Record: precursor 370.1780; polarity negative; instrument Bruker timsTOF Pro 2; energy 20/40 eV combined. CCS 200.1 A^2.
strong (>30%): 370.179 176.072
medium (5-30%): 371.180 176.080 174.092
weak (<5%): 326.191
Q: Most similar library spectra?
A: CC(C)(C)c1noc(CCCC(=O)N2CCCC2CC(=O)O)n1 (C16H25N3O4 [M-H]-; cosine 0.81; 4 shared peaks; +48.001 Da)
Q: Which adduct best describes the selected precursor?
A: [M-H]-
Q: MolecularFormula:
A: C20H25N3O4
Q: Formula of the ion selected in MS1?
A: C20H24N3O4-
Q: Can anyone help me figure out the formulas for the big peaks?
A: 176.072 C10H10NO2-, 174.092 C11H12NO-
Q: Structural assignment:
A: CC(C)(C)c1noc(CCCC(=O)N2Cc3ccccc3CC2C(=O)O)n1
